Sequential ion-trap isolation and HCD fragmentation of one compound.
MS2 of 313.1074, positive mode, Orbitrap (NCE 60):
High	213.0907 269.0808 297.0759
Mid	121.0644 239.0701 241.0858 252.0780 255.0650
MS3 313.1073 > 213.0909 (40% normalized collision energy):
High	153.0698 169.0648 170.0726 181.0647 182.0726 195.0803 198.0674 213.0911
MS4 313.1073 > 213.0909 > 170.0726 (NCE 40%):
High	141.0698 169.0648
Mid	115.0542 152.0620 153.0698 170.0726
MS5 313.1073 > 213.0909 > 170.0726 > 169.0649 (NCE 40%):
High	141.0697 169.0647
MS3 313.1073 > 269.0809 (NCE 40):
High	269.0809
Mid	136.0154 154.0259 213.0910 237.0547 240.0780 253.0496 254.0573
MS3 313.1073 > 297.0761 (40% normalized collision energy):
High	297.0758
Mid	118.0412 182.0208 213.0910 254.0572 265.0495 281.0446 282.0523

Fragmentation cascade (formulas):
C18H17O5+ -(C2H4O)-> C16H13O4+
C18H17O5+ -(CH4)-> C17H13O5+
{"adduct": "[M+H]+", "formula": "C18H16O5", "class": "Phenylpropanoids and polyketides > Isoflavonoids", "smiles": "COc1ccc(-c2coc3cc(OC)c(OC)cc3c2=O)cc1", "name": "4',6,7-Trimethoxyisoflavone"}
